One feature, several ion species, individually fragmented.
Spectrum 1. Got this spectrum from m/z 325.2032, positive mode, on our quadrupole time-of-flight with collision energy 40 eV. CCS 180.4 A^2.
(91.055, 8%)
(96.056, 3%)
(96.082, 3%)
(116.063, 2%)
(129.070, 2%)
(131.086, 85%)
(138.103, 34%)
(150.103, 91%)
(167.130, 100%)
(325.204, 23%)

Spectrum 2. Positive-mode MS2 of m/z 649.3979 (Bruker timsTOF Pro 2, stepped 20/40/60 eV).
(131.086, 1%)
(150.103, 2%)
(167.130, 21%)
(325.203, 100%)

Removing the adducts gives 324.1959 from 325.2032 as [M+H]+, 324.1953 from 649.3979 as [2M+H]+.
1. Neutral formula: C19H24N4O
2. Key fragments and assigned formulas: from the [M+H]+ precursor, 167.130 C8H15N4+, 150.103 C8H12N3+, 138.103 C7H12N3+, 131.086 C10H11+, 91.055 C7H7+
3. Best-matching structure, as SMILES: O=C(NCc1nnc2n1CCCCC2)C1CCCc2ccccc21
